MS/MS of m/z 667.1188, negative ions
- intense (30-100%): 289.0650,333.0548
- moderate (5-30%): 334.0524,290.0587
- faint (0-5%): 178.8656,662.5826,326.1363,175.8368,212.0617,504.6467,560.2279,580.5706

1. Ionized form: [2M-H]-
2. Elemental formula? C15H14N2O5S
3. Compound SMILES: CC(NC(=O)c1ccc2c(c1)OCCO2)c1ncc(C(=O)O)s1
4. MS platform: Bruker timsTOF Pro 2
5. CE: 20 eV
6. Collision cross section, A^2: 241.1
